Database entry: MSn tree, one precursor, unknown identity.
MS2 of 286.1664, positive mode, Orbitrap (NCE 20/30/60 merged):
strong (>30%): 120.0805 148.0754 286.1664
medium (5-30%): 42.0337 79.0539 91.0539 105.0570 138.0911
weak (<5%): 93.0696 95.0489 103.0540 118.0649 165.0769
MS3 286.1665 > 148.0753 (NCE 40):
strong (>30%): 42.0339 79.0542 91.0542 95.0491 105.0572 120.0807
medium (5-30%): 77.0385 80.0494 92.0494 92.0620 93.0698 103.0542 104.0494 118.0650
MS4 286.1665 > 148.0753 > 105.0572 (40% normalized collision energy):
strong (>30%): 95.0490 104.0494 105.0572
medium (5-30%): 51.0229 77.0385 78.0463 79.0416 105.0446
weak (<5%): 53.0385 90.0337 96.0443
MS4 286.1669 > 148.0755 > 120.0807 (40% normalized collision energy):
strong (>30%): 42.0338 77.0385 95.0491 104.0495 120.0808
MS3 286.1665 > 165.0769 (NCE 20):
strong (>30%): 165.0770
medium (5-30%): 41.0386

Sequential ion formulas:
C15H20N5O+ -(C6H10N4)-> C9H10NO+ -(C2H3O)-> C7H7N+
C15H20N5O+ -(C6H10N4)-> C9H10NO+ -(CO)-> C8H10N+
C15H20N5O+ -(C8H11N)-> C7H9N4O+
adduct	[M+H]+
formula	C15H19N5O
smiles	Cc1nnc(NC(=O)c2cccc(N(C)C)c2)n1C1CC1
